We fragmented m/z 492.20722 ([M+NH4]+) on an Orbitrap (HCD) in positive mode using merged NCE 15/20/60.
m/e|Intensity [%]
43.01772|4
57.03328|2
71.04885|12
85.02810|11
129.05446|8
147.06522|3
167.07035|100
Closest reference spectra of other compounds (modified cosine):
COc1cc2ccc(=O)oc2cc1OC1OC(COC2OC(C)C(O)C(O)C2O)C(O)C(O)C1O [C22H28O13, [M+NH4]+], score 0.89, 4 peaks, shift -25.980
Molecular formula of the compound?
C21H30O12
SMILES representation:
COc1cc(C(C)=O)ccc1OC1OC(COC2OC(C)C(O)C(O)C2O)C(O)C(O)C1O
